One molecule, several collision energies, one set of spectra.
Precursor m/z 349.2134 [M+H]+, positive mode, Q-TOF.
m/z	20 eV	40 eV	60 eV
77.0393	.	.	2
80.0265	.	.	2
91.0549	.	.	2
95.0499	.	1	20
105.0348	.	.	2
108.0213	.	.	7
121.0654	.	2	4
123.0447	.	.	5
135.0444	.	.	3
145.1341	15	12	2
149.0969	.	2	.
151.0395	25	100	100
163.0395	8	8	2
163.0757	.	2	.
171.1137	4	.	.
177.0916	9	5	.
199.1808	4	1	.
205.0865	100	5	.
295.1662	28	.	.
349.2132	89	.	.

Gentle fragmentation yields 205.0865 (C12H13O3+) as the main ion, while stronger fragmentation makes 151.0395 (C8H7O3+) the main ion.
Fragments	295.1662 C15H23N2O4+; 205.0865 C12H13O3+; 151.0395 C8H7O3+; 145.1341 C7H17N2O+; 95.0499 C6H7O+
Formula	C19H28N2O4
Name	({4-[2-(cyclopropylmethoxy)-4-methoxybenzoyl]morpholin-2-yl}methyl)dimethylamine
Smiles	COc1ccc(C(=O)N2CCOC(CN(C)C)C2)c(OCC2CC2)c1
